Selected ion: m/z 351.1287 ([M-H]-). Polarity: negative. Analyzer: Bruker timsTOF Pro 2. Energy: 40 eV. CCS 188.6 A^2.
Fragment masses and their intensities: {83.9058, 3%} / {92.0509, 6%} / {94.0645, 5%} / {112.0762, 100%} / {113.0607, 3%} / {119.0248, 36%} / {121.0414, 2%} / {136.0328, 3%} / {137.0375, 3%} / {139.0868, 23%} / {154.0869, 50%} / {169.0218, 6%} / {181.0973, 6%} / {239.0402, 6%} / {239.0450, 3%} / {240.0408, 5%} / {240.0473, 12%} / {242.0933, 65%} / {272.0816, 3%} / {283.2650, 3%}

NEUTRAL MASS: 352.1347
FORMULA: C16H18F2N4O3
SMILES: O(c1cc(-c2noc(C(NC(C)=O)C3CCCC3)n2)ccn1)C(F)F
